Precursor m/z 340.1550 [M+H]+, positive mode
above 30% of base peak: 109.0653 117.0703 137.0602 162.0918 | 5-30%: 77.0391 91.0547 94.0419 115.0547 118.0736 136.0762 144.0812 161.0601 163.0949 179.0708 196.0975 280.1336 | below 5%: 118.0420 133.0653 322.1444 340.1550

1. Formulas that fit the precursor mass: C20H21NO4 (+2.0 ppm), C8H21F4N7OS (+3.8 ppm), C15H22ClN5O2 (+4.5 ppm); 46 CHNOPSFCl formulas within 10 ppm
2. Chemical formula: C20H21NO4
3. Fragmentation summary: 162.0918 C10H12NO+, 161.0601 C10H9O2+, 144.0812 C10H10N+, 137.0602 C8H9O2+, 136.0762 C8H10NO+, 117.0703 C9H9+, 115.0547 C9H7+, 109.0653 C7H9O+
4. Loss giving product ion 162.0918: C10H10O3
5. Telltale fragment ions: 91.0547 = benzyl/tropylium
6. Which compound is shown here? 3-[(2,3-dihydro-1H-inden-1-yl)formamido]-3-(3-methoxyphenyl)propanoic acid
7. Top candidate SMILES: COc1cccc(C(CC(=O)O)NC(=O)C2CCc3ccccc32)c1
8. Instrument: Bruker timsTOF Pro 2
9. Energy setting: stepped 20/40/60 eV
10. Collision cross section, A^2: 178.5
